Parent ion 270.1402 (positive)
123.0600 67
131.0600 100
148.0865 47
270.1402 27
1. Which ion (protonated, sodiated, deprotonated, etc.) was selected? [M+H]+
2. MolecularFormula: C16H16FN3
3. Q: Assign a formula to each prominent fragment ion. 148.0865 C8H10N3+; 131.0600 C8H7N2+; 123.0600 C8H8F+
4. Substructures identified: secondary amine, benzene ring, pyrazole, aryl fluoride
5. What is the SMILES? CC(NCc1ccc2cn[nH]c2c1)c1ccccc1F
6. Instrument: Orbitrap ID-X
7. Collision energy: NCE 15%
